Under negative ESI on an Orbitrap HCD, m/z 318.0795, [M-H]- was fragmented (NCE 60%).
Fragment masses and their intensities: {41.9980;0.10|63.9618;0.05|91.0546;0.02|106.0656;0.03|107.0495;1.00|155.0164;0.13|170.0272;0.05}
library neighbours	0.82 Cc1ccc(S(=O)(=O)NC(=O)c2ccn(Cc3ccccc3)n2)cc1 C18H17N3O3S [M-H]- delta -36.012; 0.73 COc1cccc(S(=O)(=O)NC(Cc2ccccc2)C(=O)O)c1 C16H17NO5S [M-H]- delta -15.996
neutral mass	319.0878
candidate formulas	C10H18N5O3PS (-0.1 ppm), C13H15F2NO6 (+0.1 ppm), C9H20ClFN3O4P (+1.2 ppm), C8H21N3O6S2 (-1.3 ppm), C16H17NO4S (-3.3 ppm); 30 CHNOPSFCl formulas within 5 ppm
formula	C16H17NO4S
diagnostic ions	41.9980 = cyanate
groups	amide, sulfonamide, benzene ring
name	4-methyl-N-[(2-methylphenoxy)acetyl]benzenesulfonamide
smiles	O=S(=O)(NC(=O)COc1ccccc1C)c1ccc(C)cc1
